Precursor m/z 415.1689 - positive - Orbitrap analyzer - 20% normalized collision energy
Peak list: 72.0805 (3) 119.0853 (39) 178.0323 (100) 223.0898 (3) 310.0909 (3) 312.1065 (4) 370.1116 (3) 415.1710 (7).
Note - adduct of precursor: [M+H]+
Write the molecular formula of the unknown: C22H26N2O4S
Functional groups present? ester; lactam; methoxy; tertiary amine; thioether; benzene ring
Structural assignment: COc1ccc(C2Sc3ccccc3N(CCN(C)C)C(=O)C2OC(C)=O)cc1
Exam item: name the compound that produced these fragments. diltiazem
